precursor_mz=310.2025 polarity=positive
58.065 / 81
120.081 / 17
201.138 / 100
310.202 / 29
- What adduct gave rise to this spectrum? [M+H]+
- Formulas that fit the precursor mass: C18H23N5 (-0.4 ppm), C10H27N7O2S (+1.7 ppm), C15H29F2NOS (+4.6 ppm); 7 CHNOPSFCl formulas within 5 ppm
- From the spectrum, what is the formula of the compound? C18H23N5
- Give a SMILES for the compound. C1C2CN(Cc3nnc4n3CCC4)CC2CN1c1ccccc1
- MS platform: Orbitrap ID-X
- CE: 30% (normalized)
